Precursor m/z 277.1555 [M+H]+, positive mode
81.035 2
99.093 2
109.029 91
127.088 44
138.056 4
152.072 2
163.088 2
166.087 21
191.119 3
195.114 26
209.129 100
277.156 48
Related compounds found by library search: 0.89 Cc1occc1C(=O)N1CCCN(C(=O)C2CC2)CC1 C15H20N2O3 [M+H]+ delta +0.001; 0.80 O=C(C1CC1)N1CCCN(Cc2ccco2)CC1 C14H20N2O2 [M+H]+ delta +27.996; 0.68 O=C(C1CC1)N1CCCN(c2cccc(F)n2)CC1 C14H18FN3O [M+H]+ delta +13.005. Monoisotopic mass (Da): 276.1474. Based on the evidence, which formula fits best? C15H20N2O3. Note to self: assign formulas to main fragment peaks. 209.129 C11H17N2O2+, 195.114 C10H15N2O2+, 191.119 C11H15N2O+, 166.087 C9H12NO2+, 138.056 C7H8NO2+, 127.088 C6H11N2O+, 109.029 C6H5O2+. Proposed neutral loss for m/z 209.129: C4H4O. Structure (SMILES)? Cc1ccoc1C(=O)N1CCCN(C(=O)C2CC2)CC1. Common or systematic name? 1-cyclopropanecarbonyl-4-(3-methylfuran-2-carbonyl)-1,4-diazepane. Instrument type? Bruker timsTOF Pro 2. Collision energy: stepped 20/40/60 eV. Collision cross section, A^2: 156.5.
